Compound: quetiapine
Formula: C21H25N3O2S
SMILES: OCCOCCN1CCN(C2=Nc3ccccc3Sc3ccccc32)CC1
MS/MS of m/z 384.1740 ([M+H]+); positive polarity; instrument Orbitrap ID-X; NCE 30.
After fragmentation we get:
'253.079': 100 "C15H13N2S+"
'279.095': 16 "C17H15N2S+"
'158.117': 11 "C8H16NO2+"
'384.174': 6 "C21H26N3O2S+"
'221.107': 6 "C15H13N2+"
'210.037': 2 "C13H8NS+"
